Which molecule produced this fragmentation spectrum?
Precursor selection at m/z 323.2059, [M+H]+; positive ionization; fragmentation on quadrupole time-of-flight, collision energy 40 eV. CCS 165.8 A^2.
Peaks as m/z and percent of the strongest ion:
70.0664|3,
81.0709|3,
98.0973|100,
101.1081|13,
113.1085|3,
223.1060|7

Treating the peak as [M+H]+ leaves a neutral of 323.2059 - 1.0073 = 322.1986 Da.
Formula: C14H25F3N4O, +1.8 ppm, RDBE 3 (one of 20 candidates at 10 ppm).
Explained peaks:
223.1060 C9H14F3N2O+, loss of C5H12N2
113.1085 C6H13N2+, loss of C8H13F3N2O
101.1081 C5H13N2+, loss of C9H13F3N2O
98.0973 C6H12N+, loss of C8H14F3N3O
81.0709 C6H9+, loss of C8H17F3N4O
Explained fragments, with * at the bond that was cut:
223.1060 *C1CCN(C(=O)NCC(F)(F)F)CC1C
113.1085 *C(*)N1CCN(C)CC1
101.1081 *N1CCN(C)CC1
98.0973 *C1CCN(*)CC1C
Note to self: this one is CC1CN(C(=O)NCC(F)(F)F)CCC1N1CCN(C)CC1, C14H25F3N4O.
